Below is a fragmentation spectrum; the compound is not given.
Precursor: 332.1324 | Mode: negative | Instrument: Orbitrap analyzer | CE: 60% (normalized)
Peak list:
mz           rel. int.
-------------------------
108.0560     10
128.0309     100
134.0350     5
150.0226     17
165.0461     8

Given [M-H]-, one obtains M = 332.1324 + 1.0073 = 333.1397 Da.
Formula: C16H17F2N5O, -1.3 ppm, RDBE 10 (one of 23 candidates at 5 ppm).
The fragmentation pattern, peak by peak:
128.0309 C6H4F2N-, loss of C10H12N4O
108.0560 C5H6N3-, loss of C11H10F2N2O
Substructure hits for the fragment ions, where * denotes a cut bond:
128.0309 *Nc1c(F)cccc1F
108.0560 *N(*)c1ccc(C)nn1
ID: Cc1ccc(N2CC(N(C)C(=O)Nc3c(F)cccc3F)C2)nn1  FORMULA: C16H17F2N5O
